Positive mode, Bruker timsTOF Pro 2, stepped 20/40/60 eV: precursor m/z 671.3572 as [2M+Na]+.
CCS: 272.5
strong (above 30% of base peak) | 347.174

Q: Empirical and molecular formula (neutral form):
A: C20H24N2O2
